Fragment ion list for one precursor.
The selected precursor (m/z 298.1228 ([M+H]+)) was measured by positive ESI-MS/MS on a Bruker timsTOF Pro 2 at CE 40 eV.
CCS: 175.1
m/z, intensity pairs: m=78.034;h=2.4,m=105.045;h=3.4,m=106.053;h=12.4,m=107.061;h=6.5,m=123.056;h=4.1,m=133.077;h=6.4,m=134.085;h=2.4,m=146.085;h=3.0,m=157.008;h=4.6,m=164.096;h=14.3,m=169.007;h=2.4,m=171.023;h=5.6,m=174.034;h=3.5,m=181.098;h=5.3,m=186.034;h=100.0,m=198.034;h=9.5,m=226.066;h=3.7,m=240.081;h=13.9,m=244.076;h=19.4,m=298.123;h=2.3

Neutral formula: C13H19N3O3S
Proposed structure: O=S(=O)(NCC1CC1)c1ccc(N2CC(CO)C2)nc1
